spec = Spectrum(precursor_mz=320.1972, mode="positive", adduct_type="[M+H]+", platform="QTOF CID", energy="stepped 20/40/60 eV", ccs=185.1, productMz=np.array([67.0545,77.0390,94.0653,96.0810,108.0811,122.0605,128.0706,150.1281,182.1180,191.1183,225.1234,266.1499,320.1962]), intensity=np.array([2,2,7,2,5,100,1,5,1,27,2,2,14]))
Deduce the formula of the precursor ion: C17H26N3O3+. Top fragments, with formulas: 191.1183 C11H15N2O+; 150.1281 C10H16N+; 122.0605 C7H8NO+; 108.0811 C7H10N+; 94.0653 C6H8N+. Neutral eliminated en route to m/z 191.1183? C6H11NO2. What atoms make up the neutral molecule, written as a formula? C17H25N3O3. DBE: 7. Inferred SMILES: c1(C)ccc(C(=O)NC2CC(N(CC(=O)O)CC3CC3)C2)n1C.
